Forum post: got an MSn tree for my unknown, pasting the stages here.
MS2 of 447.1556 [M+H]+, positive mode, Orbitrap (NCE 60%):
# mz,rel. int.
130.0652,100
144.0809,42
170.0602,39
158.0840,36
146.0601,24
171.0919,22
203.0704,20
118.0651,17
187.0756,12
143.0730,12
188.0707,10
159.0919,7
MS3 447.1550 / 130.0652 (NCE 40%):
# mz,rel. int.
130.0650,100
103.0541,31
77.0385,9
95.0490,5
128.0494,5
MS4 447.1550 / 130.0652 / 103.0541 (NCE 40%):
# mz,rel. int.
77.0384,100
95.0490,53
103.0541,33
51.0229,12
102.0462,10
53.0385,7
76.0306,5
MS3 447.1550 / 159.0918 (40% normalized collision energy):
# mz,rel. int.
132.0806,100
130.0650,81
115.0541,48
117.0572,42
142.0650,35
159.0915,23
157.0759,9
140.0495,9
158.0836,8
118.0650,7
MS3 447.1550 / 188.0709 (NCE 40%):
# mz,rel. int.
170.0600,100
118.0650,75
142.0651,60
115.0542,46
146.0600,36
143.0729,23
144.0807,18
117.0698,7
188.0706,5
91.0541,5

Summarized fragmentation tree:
C25H23N2O6+, minus C16H15NO6 gives C9H8N+, minus CHN gives C8H7+
C25H23N2O6+, minus C15H12O6 gives C10H11N2+
C25H23N2O6+, minus C14H13NO4 gives C11H10NO2+
FORMULA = C25H22N2O6
SMILES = O=C(COc1ccc2c3c(c(=O)oc2c1)CCC3)NC(Cc1c[nH]c2ccccc12)C(=O)O
